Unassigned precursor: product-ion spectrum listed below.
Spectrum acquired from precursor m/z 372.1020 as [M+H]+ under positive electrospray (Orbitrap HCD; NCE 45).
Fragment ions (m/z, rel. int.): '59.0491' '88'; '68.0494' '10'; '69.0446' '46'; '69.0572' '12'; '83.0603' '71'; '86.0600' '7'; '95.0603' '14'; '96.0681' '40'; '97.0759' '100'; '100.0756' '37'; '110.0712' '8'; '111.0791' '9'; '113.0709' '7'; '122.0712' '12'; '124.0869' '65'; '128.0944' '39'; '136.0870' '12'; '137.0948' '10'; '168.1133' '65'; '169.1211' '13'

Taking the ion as [M+H]+, the neutral mass is 372.1020 - 1.0073 = 371.0947 Da.
65 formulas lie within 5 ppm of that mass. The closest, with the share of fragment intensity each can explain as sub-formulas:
C17H15FN5O2P 0.0 ppm, 100%
C11H17N9O2S2 +0.2 ppm, 100%
C15H18FN3O5S -1.1 ppm, 100%
C12H16F3N3O7 +1.9 ppm, 100%
C18H17N3O4S +2.0 ppm, 100%
Fragment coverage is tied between C15H18FN3O5S and C11H17N9O2S2; the assignment is C15H18FN3O5S (-1.1 ppm, RDBE 8).
Observed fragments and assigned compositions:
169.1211 C8H15N3O+, loss of C7H4FO4S
168.1133 C8H14N3O+, loss of C7H5FO4S
136.0870 C7H10N3+, loss of C8H9FO5S
124.0869 C6H10N3+, loss of C9H9FO5S
122.0712 C6H8N3+, loss of C9H11FO5S
97.0759 C5H9N2+, loss of C10H10FNO5S
96.0681 C5H8N2+, loss of C10H11FNO5S
95.0603 C5H7N2+, loss of C10H12FNO5S
59.0491 C3H7O+, loss of C12H12FN3O4S
Parts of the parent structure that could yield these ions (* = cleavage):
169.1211 *Nc1c(C)nn(CCOC)c1C
168.1133 *Nc1c(C)nn(CCOC)c1C
136.0870 *CCn1nc(C)c(N*)c1C
124.0869 *Cn1nc(C)c(N*)c1C
So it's COCCn1nc(C)c(NS(=O)(=O)c2ccc(C(=O)O)c(F)c2)c1C, which fits C15H18FN3O5S.
